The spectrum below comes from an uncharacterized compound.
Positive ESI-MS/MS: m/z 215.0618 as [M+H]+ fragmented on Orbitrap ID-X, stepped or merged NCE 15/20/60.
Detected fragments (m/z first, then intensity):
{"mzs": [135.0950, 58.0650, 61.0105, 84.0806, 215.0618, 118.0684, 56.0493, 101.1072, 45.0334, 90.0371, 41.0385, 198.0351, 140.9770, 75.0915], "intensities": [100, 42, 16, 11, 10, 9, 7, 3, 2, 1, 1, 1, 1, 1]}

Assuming [M+H]+, what neutral mass results? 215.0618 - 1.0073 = 214.0545 Da.
Elemental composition C5H15N2O3PS (+2.0 ppm, RDBE 0), picked from 6 formulas within 5 ppm.
Main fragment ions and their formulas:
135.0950 C5H15N2S+, loss of metaphosphoric acid (HO3P)
118.0684 C5H12NS+, loss of H4NO3P
84.0806 C5H10N+, loss of H6NO3PS
61.0105 C2H5S+, loss of C3H11N2O3P
58.0650 C3H8N+, loss of C2H8NO3PS
Annotation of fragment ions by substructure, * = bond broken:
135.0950 *SCCNCCCN
118.0684 *CCCNCCS*
84.0806 *CCCNCC*
58.0650 *CCCN
Assigned: amifostine / C5H15N2O3PS / C(CNCCCN)SP(=O)(O)O
Assigned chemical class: Organophosphorus compounds > Organothiophosphorus compounds
